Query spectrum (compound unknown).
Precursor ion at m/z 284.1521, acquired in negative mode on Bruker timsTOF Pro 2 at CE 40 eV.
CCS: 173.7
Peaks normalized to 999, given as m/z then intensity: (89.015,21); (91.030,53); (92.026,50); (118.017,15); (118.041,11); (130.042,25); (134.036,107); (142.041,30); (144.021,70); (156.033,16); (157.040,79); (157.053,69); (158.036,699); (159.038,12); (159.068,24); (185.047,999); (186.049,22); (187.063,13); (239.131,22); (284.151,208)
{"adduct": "[M-H]-", "formula": "C15H19N5O", "smiles": "CC1CCN(C(=O)Nc2ccc(-n3cccn3)nc2)CC1", "name": "4-methyl-N-[6-(1H-pyrazol-1-yl)pyridin-3-yl]piperidine-1-carboxamide"}
